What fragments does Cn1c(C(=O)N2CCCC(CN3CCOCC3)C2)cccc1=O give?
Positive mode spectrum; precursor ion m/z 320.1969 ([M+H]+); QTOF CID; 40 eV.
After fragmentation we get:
- large [30-100%]: 108.045 / 177.066
- medium [5-30%]: 100.076 / 122.061 / 136.040 / 165.067 / 233.129 / 320.198
